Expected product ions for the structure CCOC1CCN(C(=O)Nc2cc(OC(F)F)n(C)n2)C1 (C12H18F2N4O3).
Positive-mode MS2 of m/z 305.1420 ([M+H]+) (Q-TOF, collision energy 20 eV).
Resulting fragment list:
peakList = [(70.066, 10), (114.056, 3), (116.108, 100), (142.087, 13), (190.043, 23), (305.143, 46)]
Collision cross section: 170.6
